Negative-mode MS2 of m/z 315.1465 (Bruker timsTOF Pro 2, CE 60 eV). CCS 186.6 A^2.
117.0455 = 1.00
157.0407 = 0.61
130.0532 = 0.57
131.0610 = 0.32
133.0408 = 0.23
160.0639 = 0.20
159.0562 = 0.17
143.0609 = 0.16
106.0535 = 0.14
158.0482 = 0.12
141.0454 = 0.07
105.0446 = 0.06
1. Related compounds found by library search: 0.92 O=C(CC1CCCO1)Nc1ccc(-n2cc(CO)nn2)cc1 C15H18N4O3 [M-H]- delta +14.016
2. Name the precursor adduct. [M-H]-
3. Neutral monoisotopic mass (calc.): 316.1535
4. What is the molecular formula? C16H20N4O3
5. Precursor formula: C16H19N4O3-
6. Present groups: amide, alcohol, benzene ring
7. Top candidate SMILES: O=C(CC1CCCCO1)Nc1ccc(-n2cc(CO)nn2)cc1
